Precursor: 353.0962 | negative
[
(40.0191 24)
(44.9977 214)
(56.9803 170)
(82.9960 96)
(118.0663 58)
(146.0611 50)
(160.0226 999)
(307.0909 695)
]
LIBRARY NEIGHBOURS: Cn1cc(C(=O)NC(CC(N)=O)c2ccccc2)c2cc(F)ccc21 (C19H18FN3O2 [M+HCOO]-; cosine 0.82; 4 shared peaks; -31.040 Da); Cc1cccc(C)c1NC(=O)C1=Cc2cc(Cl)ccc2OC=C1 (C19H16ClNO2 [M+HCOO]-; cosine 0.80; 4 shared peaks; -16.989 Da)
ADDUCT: [M+HCOO]-
CANDIDATE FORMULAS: C18H16N2OS (-1.1 ppm), C13H19F2O4P (-2.9 ppm), C14H19ClF2O3 (-3.5 ppm), C9H16N4O8 (+3.8 ppm); 27 CHNOPSFCl formulas within 5 ppm
FORMULA: C18H16N2OS
FRAGMENTS: 307.0909 C18H15N2OS-; 160.0226 C9H6NS-; 82.9960 C4H3S-
NEUTRAL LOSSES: CH2O2 (formic acid from the adduct) to 307.0909
NAME: N-(1-PHENYLETHYL)-6-(THIOPHEN-2-YL)PYRIDINE-3-CARBOXAMIDE
SMILES: CC(NC(=O)c1ccc(-c2cccs2)nc1)c1ccccc1
INSTRUMENT: Orbitrap ID-X, MSn scans merged into one pseudo-MS2
COLLISION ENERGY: NCE 15/20/40/60 merged
